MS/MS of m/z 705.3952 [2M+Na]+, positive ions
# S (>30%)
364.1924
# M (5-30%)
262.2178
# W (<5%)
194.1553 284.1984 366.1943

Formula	C18H31NO3S
Fragments	364.1924 C18H31NNaO3S+, 262.2178 C17H28NO+
Smiles	CS(=O)(=O)CC1(CC(=O)N2CCCC3(CCCCCC3)C2)CC1
Name	1-{2-azaspiro[5.6]dodecan-2-yl}-2-[1-(methanesulfonylmethyl)cyclopropyl]ethan-1-one
Instrument	Bruker timsTOF Pro 2
Collision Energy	60 eV
Ccs	263.4
